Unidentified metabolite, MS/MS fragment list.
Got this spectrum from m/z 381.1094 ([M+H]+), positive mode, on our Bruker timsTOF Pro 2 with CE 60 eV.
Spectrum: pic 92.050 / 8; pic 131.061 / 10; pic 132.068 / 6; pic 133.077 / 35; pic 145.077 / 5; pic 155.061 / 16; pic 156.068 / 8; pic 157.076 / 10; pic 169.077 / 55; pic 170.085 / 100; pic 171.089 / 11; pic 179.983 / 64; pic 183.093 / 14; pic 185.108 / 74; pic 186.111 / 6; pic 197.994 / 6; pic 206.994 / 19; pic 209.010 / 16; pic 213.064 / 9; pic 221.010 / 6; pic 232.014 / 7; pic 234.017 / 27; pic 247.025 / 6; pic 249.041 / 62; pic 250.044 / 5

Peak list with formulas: 249.041 C10H9ClF3N2+, 209.010 C7H5ClF3N2+, 206.994 C7H3ClF3N2+, 185.108 C12H13N2+, 183.093 C12H11N2+, 179.983 C6H2ClF3N+, 169.077 C11H9N2+, 133.077 C8H9N2+
Identify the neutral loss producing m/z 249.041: C8H8N2
Based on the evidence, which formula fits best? C18H16ClF3N4
What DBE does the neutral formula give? 11
Which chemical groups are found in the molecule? benzene ring; pyridine; pyrrolidine; imidazole; trifluoromethyl; aryl chloride
Please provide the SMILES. Cn1c(C2CCCN2c2ncc(C(F)(F)F)cc2Cl)nc2ccccc21
Proper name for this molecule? 2-{1-[3-chloro-5-(trifluoromethyl)pyridin-2-yl]pyrrolidin-2-yl}-1-methyl-1H-1,3-benzodiazole
